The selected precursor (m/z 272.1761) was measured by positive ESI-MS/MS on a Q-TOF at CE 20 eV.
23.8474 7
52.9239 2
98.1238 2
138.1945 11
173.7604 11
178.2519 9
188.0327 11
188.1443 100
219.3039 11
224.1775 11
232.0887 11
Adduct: [M+H]+
Formula: C16H21N3O
Smiles: Cc1nnc(CN2CCCc3cc(C(C)C)ccc32)o1
